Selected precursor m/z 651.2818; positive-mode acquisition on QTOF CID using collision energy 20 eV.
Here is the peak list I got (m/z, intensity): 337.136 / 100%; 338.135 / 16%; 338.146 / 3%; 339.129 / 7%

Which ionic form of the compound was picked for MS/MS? [2M+Na]+
Formula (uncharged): C18H22N2OS
